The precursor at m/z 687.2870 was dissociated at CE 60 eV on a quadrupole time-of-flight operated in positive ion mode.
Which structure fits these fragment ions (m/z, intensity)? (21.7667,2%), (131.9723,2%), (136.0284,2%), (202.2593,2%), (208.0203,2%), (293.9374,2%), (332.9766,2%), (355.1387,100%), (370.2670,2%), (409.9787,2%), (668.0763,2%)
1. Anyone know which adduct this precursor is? [2M+Na]+
2. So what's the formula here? C16H20N4O4
3. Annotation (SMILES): c1(C(=O)N2CCOCC2CCO)cn(-c2ccc(OC)cc2)nn1
